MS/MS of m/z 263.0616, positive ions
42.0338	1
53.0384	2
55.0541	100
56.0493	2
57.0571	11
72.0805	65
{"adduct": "[M+H]+", "neutral_mass": "262.0543", "formula": "C10H15ClN2O2S", "precursor_ion": "C10H16ClN2O2S+", "fragments": "72.0805 C4H10N+; 57.0571 C3H7N+; 55.0541 C4H7+", "smiles": "CC(C)(CN)NS(=O)(=O)c1ccccc1Cl", "instrument": "Orbitrap ID-X", "collision_energy": "60% (normalized)"}
